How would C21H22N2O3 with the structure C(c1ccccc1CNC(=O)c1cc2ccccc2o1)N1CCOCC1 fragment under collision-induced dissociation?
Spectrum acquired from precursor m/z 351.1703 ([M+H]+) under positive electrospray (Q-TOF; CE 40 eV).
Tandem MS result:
mz,intensity,formula
89.039,3,C7H5+
105.070,7,C8H9+
118.066,5,C8H8N+
145.029,100,C9H5O2+
190.123,3,C12H16NO+
193.102,4,
264.103,3,C17H14NO2+
CCS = 185.6
